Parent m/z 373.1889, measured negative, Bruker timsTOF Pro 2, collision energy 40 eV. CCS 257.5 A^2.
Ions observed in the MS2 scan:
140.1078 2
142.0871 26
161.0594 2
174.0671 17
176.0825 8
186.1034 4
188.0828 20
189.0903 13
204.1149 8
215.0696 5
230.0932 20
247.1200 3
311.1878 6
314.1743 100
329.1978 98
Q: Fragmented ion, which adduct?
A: [M-H]-
Q: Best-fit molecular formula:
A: C19H26N4O4
Q: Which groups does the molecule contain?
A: carboxylic acid, amide, pyridine, piperidine, pyrazole
Q: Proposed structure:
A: Cc1nc2c(c(C)c1CCC(=O)N1CCCC(C(=O)O)C1C)c(=O)[nH]n2C
